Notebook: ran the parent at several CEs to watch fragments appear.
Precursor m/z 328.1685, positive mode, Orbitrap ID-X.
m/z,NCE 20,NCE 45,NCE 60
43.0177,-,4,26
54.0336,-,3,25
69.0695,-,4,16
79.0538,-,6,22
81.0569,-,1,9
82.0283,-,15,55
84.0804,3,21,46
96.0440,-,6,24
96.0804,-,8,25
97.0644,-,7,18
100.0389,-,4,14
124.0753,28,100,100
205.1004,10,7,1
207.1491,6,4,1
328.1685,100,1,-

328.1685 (C15H26N3O3S+) is most intense at low collision energy but is overtaken by 124.0753 (C7H10NO+) at high collision energy.
1. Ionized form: [M+H]+
2. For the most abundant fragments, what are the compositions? 124.0753 C7H10NO+, 96.0804 C6H10N+, 96.0440 C5H6NO+, 84.0804 C5H10N+, 82.0283 C4H4NO+, 79.0538 C6H7+, 69.0695 C5H9+, 54.0336 C3H4N+
3. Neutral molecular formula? C15H25N3O3S
4. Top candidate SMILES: C1(NS(=O)(=O)C2CC2)CCCN(Cc2ncoc2C(C)C)C1
5. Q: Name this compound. N-(1-{[5-(propan-2-yl)-1,3-oxazol-4-yl]methyl}piperidin-3-yl)cyclopropanesulfonamide
